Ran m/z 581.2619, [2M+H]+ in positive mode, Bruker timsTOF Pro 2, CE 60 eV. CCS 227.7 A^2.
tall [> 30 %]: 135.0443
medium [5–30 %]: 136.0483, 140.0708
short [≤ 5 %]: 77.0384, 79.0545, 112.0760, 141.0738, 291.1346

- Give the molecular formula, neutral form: C15H18N2O4
- Substructure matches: amide, lactam, benzene ring
- Resolved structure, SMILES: CN1CCC(C(=O)NCc2cccc3c2OCO3)CC1=O
